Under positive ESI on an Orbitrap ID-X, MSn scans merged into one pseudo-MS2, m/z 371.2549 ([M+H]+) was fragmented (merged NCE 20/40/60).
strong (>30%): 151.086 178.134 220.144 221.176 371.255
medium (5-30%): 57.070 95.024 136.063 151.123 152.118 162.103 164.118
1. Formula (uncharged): C20H30N6O
2. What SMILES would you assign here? Cc1cc(N2CCN(C(=O)c3cn[nH]c3C(C)(C)C)CC2)nc(C(C)C)n1
